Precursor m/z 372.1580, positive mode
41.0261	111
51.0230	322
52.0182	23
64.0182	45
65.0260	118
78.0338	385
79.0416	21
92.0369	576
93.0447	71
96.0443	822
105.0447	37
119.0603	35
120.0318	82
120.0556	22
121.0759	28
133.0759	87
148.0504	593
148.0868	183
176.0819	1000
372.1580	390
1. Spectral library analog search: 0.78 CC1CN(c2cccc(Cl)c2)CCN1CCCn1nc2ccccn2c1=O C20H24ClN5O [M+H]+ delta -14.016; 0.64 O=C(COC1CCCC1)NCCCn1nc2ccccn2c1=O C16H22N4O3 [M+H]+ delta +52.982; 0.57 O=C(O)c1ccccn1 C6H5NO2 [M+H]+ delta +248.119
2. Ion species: [M+H]+
3. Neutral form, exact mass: 371.1513
4. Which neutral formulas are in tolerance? C10H26N7O4PS (+0.7 ppm), C14H27F2N3O2S2 (-1.5 ppm), C19H22ClN5O (-1.5 ppm), C18H26ClNO5 (+2.1 ppm), C20H17N7O (+3.4 ppm); 39 CHNOPSFCl formulas within 5 ppm
5. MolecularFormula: C19H22ClN5O
6. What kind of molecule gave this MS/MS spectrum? Piperazines
7. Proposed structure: O=c1n(CCCN2CCN(c3cccc(Cl)c3)CC2)nc2ccccn12
8. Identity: trazodone
9. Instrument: Orbitrap ID-X, MSn scans merged into one pseudo-MS2
10. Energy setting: NCE 20/40/45/60 merged
